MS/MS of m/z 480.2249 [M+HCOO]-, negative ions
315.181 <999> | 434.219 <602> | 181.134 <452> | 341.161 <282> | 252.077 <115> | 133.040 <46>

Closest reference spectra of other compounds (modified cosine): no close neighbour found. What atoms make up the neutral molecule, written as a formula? C24H29N5O3. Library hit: N3-(CYCLOPROPYLMETHYL)-N1-{4-[(PHENYLCARBAMOYL)AMINO]PHENYL}PIPERIDINE-1,3-DICARBOXAMIDE. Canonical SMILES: O=C(Nc1ccccc1)Nc1ccc(NC(=O)N2CCCC(C(=O)NCC3CC3)C2)cc1. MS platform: Orbitrap ID-X. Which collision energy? 20% (normalized).
